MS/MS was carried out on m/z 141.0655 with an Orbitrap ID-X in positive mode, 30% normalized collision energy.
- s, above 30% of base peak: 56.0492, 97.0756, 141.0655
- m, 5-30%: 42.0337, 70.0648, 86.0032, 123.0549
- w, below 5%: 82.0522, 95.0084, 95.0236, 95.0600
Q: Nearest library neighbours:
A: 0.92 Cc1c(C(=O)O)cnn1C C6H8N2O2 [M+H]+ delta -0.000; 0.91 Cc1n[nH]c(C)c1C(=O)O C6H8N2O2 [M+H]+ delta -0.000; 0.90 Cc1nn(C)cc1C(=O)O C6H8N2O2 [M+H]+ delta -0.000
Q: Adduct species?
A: [M+H]+
Q: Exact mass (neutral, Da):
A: 140.0586
Q: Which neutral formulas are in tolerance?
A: C6H8N2O2 (-2.5 ppm)
Q: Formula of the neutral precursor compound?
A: C6H8N2O2
Q: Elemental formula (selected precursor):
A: C6H9N2O2+
Q: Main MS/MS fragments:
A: 123.0549 C6H7N2O+, 97.0756 C5H9N2+, 95.0600 C5H7N2+, 82.0522 C4H6N2+
Q: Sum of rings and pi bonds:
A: 4
Q: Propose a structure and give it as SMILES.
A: Cc1cnn(C)c1C(=O)O
